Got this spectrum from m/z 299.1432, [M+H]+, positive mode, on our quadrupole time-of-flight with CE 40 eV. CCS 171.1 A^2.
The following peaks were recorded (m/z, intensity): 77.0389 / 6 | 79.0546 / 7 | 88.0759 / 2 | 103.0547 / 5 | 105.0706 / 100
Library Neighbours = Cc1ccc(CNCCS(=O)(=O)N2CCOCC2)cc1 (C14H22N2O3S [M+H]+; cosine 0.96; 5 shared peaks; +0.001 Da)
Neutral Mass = 298.1351
Formula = C14H22N2O3S
Diagnostic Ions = 77.0389 = phenyl
Smiles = Cc1ccccc1CNCCS(=O)(=O)N1CCOCC1
Name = [(2-methylphenyl)methyl][2-(morpholine-4-sulfonyl)ethyl]amine
